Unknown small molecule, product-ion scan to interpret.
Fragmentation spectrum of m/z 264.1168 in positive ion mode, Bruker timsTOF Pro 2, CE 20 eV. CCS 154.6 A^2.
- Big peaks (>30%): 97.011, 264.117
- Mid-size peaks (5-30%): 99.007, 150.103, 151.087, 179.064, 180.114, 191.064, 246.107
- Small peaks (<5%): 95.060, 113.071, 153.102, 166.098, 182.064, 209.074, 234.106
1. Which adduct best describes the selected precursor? [M+H]+
2. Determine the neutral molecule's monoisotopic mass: 263.1092
3. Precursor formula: C13H18N3OS+
4. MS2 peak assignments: 246.107 C13H16N3S+, 150.103 C8H12N3+, 97.011 C5H5S+
5. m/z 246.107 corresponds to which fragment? C13H16N3S+
6. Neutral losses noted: H2O (water) to 246.107
7. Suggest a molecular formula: C13H17N3OS
8. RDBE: 7
9. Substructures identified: secondary amine, thiophene, imidazole
10. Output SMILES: Cn1ccnc1C1OCCC1NCc1cccs1
